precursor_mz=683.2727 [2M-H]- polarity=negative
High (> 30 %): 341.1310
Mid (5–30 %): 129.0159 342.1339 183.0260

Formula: C16H20F2N2O4
Smiles: CC(Oc1cccc(F)c1F)C(=O)N1CCN(CCC(=O)O)CC1
Instrument: Bruker timsTOF Pro 2
Collision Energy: 20/40/60 eV combined
Ccs: 247.8
